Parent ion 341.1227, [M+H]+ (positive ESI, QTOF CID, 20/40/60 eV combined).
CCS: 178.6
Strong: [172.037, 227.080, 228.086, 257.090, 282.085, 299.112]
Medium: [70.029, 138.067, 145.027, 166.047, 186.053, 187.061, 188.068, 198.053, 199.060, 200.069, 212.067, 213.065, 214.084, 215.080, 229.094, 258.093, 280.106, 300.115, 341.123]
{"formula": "C15H15F3N4O2", "smiles": "Cc1nc(C(=O)N2CCN(c3cccc(C(F)(F)F)c3)CC2)no1"}
